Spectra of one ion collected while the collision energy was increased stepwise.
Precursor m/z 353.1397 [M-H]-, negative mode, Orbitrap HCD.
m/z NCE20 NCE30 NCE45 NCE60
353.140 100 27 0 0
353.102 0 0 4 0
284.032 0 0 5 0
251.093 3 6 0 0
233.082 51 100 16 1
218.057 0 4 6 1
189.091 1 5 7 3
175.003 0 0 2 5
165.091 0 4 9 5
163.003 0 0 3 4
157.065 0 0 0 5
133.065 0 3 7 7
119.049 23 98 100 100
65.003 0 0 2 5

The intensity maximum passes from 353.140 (C21H21O5-) at low energy to 119.049 (C8H7O-) at high energy.
1. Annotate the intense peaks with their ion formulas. 233.082 C13H13O4-, 119.049 C8H7O-
2. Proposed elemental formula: C21H22O5
3. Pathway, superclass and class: Shikimates and Phenylpropanoids / Flavonoids
4. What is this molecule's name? Isoxanthohumol(Sophora)
5. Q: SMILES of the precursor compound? COc1cc(O)c(CC=C(C)C)c2c1C(=O)CC(c1ccc(O)cc1)O2
6. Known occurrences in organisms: Humulus lupulus, Sophora flavescens, Megaselia flavescens
